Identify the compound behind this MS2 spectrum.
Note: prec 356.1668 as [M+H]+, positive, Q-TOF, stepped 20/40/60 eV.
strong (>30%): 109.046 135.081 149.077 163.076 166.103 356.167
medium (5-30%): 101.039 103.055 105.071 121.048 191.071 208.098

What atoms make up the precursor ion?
C21H23FNO3+
Deduce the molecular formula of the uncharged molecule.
C21H22FNO3
Please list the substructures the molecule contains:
amide; methoxy; benzene ring; aryl fluoride
Output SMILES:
COc1ccc2c(c1)CC(C(=O)NCC1(c3ccc(F)cc3)CC1)CO2
What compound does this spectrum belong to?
N-{[1-(4-fluorophenyl)cyclopropyl]methyl}-6-methoxy-3,4-dihydro-2H-1-benzopyran-3-carboxamide
